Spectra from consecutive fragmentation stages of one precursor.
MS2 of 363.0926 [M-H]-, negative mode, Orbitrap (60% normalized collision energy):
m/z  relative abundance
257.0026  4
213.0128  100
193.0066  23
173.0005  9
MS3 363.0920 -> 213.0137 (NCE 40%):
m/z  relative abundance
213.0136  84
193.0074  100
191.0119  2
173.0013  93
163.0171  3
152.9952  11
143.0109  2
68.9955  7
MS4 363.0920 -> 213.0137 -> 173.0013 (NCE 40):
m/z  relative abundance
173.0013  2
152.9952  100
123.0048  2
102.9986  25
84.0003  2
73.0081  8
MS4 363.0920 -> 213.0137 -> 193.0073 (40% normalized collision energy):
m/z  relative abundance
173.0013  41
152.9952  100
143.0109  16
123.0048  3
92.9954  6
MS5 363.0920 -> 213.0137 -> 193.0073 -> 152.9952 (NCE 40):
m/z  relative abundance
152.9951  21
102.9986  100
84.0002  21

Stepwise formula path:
C16H13F6N2O- -(C8H10N2O)-> C8H3F6- -(F2H2)-> C8HF4-
C16H13F6N2O- -(C8H10N2O)-> C8H3F6- -(FH)-> C8H2F5-
1. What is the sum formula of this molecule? C16H14F6N2O
2. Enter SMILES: O=C(NCCCn1cccc1)c1cc(C(F)(F)F)cc(C(F)(F)F)c1
